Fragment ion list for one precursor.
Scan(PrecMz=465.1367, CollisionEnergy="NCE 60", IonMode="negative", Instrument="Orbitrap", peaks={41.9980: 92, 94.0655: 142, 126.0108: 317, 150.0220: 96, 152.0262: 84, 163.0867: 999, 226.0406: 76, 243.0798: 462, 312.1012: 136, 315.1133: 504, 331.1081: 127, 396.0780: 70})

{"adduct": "[M-H]-", "formula": "C21H27ClN4O4S", "smiles": "Cc1[nH]c(C(=O)N2CCN(c3cccc(Cl)c3)CC2)c(C)c1S(=O)(=O)N1CCOCC1", "name": "4-({5-[4-(3-CHLOROPHENYL)PIPERAZINE-1-CARBONYL]-2,4-DIMETHYL-1H-PYRROL-3-YL}SULFONYL)MORPHOLINE"}
